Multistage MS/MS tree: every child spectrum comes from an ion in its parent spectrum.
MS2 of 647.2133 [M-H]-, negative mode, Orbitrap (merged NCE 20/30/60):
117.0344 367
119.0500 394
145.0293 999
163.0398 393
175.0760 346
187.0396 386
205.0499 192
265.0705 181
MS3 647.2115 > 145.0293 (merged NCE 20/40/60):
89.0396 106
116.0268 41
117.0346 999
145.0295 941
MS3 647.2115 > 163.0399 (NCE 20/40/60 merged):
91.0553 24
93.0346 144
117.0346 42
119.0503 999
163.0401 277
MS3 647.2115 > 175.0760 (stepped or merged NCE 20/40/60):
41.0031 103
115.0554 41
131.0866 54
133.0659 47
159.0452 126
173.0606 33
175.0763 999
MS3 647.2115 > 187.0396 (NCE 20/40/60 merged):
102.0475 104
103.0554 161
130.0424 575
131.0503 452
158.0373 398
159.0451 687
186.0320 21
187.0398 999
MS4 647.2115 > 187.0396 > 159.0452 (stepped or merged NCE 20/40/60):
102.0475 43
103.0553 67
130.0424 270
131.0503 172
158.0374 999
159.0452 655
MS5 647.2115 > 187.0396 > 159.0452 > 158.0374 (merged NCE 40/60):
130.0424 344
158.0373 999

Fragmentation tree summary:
C35H35O12- -(C26H30O10)-> C9H5O2-
C35H35O12- -(C26H28O9)-> C9H7O3-
C35H35O12- -(C24H24O10)-> C11H11O2-
C35H35O12- -(C24H28O9)-> C11H7O3- -(CO)-> C10H7O2- -(H)-> C10H6O2-
FORMULA: C35H36O12
CLASS: Phenylpropanoids and polyketides > Cinnamic acids and derivatives > Hydroxycinnamic acids and derivatives
NAME: feroxin B
SMILES: CC1CC(OC2OC(COC(=O)C=Cc3ccc(O)cc3)C(OC(=O)C=Cc3ccc(O)cc3)C(O)C2O)Cc2cc(O)cc(O)c21
